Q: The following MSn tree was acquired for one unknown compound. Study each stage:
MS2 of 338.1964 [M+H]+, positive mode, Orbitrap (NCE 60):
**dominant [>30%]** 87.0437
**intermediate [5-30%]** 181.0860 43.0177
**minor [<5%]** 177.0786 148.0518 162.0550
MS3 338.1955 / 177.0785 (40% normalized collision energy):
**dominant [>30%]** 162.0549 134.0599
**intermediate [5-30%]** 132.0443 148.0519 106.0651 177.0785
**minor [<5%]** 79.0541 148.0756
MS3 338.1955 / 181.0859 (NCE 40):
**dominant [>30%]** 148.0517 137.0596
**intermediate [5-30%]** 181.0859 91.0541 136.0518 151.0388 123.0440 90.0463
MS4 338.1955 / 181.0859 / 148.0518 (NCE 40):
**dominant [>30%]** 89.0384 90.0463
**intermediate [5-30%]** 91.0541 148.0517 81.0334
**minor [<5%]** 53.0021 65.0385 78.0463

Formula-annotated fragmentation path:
C18H28NO5+, minus C8H17O3 gives C10H11NO2+
C18H28NO5+, minus C8H15NO2 gives C10H13O3+, minus CH5O gives C9H8O2+
formula	C18H27NO5
smiles	COc1cc(C2NCCC3(OCCO3)C2(C)C)cc(OC)c1OC
